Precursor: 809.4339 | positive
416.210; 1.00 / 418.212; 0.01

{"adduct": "[2M+Na]+", "neutral_mass": "393.2228", "formula": "C21H29F2N3O2", "instrument": "Bruker timsTOF Pro 2", "collision_energy": "40 eV", "ccs": "275.4"}
